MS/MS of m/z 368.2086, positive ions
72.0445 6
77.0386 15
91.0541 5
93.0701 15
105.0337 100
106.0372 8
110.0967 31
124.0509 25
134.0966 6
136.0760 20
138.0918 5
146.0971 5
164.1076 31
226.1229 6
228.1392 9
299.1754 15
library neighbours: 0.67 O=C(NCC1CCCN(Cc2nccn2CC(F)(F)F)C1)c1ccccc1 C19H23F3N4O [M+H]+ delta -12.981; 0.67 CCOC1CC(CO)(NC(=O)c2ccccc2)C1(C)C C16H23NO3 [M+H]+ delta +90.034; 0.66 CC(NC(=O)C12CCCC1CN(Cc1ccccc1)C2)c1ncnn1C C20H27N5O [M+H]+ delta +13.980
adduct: [M+H]+
neutral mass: 367.2008
candidate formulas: C20H25N5O2 (+1.4 ppm), C12H29N7O4S (+3.1 ppm), C19H29NO6 (+5.0 ppm), C13H30N5O5P (+7.8 ppm); 35 CHNOPSFCl formulas within 10 ppm
formula: C20H25N5O2
fragments: 164.1076 C10H14NO+; 136.0760 C8H10NO+; 124.0509 C5H6N3O+; 110.0967 C7H12N+; 105.0337 C7H5O+
diagnostic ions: 105.0337 = benzoyl, 77.0386 = phenyl
rdbe: 11
smiles: CN(C(=O)c1ccccc1)C1CC2CCC(C1)N2C(=O)CCn1cncn1
instrument: Bruker timsTOF Pro 2
collision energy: 40 eV
ccs: 184.8
